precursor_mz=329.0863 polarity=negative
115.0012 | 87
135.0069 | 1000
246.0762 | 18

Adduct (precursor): [M-H]-. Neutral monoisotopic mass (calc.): 330.0940. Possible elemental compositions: C13H13F3N4O3 (-1.2 ppm), C10H22N2O6S2 (+5.0 ppm), C19H11FN4O (+5.7 ppm), C10H17ClF2N4O4 (+8.9 ppm); 76 CHNOPSFCl formulas within 10 ppm. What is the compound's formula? C13H13F3N4O3. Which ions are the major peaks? 135.0069 C5H2F3O-. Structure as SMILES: Nc1nnc(C2CCCN(C(=O)c3ccoc3C(F)(F)F)C2)o1. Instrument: Bruker timsTOF Pro 2. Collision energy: 40 eV. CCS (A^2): 167.1.
